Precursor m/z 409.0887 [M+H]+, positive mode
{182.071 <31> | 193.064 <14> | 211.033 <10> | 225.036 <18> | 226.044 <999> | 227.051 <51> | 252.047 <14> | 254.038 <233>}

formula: C21H17ClN4OS
fragments: 254.038 C13H8N3OS+, 226.044 C12H8N3S+
groups: amide; benzene ring; pyridine; thiophene; aryl chloride
name: 3-amino-N-[2-(4-chlorophenyl)ethyl]-6-pyridin-4-ylthieno[2,3-b]pyridine-2-carboxamide
smiles: Nc1c(C(=O)NCCc2ccc(Cl)cc2)sc2nc(-c3ccncc3)ccc12
instrument: Orbitrap ID-X
collision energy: NCE 60%
